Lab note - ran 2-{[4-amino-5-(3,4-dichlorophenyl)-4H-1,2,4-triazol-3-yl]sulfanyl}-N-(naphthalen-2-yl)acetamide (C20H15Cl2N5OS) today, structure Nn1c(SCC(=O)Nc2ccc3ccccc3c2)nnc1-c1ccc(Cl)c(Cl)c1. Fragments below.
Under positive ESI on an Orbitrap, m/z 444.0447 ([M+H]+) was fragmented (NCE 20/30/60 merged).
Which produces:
300.9711(100)
444.0440(33)
171.9715(29)
198.9823(28)
172.9554(9)
156.0805(8)
272.9763(8)
141.0696(6)
129.0697(6)
170.9762(6)
182.0599(4)
167.0729(4)
260.9763(4)
184.0753(3)
189.9822(3)
226.9772(3)
